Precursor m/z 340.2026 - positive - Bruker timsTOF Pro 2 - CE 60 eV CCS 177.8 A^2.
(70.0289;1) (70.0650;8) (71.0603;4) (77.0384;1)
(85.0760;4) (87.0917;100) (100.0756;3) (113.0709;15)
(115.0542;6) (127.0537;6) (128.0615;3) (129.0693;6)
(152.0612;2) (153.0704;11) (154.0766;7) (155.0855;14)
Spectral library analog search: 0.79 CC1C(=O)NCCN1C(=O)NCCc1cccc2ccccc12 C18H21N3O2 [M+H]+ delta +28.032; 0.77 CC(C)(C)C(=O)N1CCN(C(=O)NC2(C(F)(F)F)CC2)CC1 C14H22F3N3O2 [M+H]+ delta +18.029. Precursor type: [M+H]+. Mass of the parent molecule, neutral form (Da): 339.1947. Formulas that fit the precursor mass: C20H25N3O2 (+1.9 ppm), C19H30ClNO2 (-3.5 ppm), C14H27F2N3O4 (-4.8 ppm), C13H30N3O5P (+8.9 ppm); 29 CHNOPSFCl formulas within 10 ppm. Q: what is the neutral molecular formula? C20H25N3O2. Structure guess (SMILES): CCC(=O)N1CCN(C(=O)NCCc2cccc3ccccc23)CC1. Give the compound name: N-[2-(naphthalen-1-yl)ethyl]-4-propanoylpiperazine-1-carboxamide.
